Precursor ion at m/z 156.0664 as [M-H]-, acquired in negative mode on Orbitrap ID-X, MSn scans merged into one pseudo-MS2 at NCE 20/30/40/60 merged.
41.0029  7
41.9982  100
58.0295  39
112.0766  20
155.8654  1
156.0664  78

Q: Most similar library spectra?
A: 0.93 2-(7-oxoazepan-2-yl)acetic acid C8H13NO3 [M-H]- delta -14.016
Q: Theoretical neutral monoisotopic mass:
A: 157.0739
Q: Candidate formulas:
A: C7H11NO3 (-1.4 ppm)
Q: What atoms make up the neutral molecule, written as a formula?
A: C7H11NO3
Q: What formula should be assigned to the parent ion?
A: C7H10NO3-
Q: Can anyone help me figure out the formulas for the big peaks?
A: 112.0766 C6H10NO-, 58.0295 C2H4NO-, 41.9982 CNO-, 41.0029 C2HO-
Q: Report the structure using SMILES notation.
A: O=C(O)CC1CCCC(=O)N1
